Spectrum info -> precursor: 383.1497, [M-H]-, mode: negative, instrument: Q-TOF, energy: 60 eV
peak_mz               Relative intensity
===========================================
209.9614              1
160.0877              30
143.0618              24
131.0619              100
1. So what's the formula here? C23H20N4O2
2. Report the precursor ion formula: C23H19N4O2-
3. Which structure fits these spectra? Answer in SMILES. O=C(NCCc1nc2ccccc2[nH]1)c1ccc(NC(=O)c2ccccc2)cc1
4. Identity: 4-benzamido-N-[2-(1H-1,3-benzodiazol-2-yl)ethyl]benzamide
